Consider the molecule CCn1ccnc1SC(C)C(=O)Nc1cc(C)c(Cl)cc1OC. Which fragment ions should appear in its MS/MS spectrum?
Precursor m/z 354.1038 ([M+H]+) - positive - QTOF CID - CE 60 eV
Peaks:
intense, 30-100% at m/z 69.0450 [C3H5N2+] 101.0175 [C3H5N2S+] 127.0334 148.0762 [C9H10NO+] 155.0646 [C7H11N2S+] 168.0218 [C8H7ClNO+].
moderate, 5-30% at m/z 97.0768 [C5H9N2+] 176.0711 [C10H10NO2+].
